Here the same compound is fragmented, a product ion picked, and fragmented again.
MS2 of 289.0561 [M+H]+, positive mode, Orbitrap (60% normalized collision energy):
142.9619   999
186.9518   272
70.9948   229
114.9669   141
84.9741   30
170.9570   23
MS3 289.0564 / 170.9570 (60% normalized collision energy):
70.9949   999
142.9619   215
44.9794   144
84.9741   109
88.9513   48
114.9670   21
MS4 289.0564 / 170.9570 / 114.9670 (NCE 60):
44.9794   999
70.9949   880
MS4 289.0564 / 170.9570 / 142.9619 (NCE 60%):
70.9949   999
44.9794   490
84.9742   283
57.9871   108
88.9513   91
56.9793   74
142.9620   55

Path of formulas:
C12H17O4S2+, minus C6H14O2 gives C6H3O2S2+, minus C2O2 gives C4H3S2+
C12H17O4S2+, minus C6H14O2 gives C6H3O2S2+, minus CO gives C5H3OS2+
Formula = C12H16O4S2
Smiles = CC(C)OC(=O)C(C(=O)OC(C)C)=C1SC=CS1
Name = malotilate
